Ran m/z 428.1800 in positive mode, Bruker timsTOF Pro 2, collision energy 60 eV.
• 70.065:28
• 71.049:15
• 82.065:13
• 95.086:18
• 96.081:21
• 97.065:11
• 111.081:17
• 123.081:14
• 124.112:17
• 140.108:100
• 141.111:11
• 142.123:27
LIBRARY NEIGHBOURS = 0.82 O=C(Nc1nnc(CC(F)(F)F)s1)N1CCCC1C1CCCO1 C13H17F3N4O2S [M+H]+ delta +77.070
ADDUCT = [M+H]+
FORMULA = C20H24F3N3O4
FRAGMENTS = 142.123 C8H16NO+; 140.108 C8H14NO+; 124.112 C8H14N+; 111.081 C7H11O+; 96.081 C6H10N+; 95.086 C7H11+; 71.049 C4H7O+; 70.065 C4H8N+
GROUPS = lactam; urea; benzene ring; pyrrolidine; trifluoromethyl
SMILES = FC(F)(F)Oc1cccc(N2CCC(NC(=O)N3CCCC3C3CCCO3)C2=O)c1
